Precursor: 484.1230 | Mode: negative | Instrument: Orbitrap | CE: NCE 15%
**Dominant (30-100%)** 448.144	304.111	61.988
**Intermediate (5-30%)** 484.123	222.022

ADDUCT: [M+Cl]-
FORMULA: C23H23N5O3S
RDBE: 15
GROUPS: nitrile, sulfonamide, urea, benzene ring
SMILES: CC1=C(c2ccccc2)S(=O)(=O)N=C1N1CCCN(C(=O)Nc2cccc(C#N)c2)CC1
NAME: N-(3-CYANOPHENYL)-4-(4-METHYL-1,1-DIOXIDO-5-PHENYL-3-ISOTHIAZOLYL)-1,4-DIAZEPANE-1-CARBOXAMIDE
